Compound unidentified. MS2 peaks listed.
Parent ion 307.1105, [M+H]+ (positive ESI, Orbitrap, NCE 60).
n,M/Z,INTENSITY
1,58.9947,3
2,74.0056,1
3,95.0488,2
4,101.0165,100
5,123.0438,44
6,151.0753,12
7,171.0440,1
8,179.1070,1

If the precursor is [M+H]+, then M = 307.1105 - 1.0073 = 306.1032 Da.
Formula: C15H18N2O3S, -1.9 ppm, RDBE 8 (one of 29 candidates at 5 ppm).
Explained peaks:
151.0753 C9H11O2+, loss of C6H8N2OS
101.0165 C3H5N2S+, loss of C12H14O3
Assign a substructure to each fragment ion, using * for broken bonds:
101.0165 *Nc1nccs1
Thus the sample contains 2-(3,4-diethoxyphenyl)-N-(1,3-thiazol-2-yl)acetamide (C15H18N2O3S), drawn as CCOc1ccc(CC(=O)Nc2nccs2)cc1OCC.
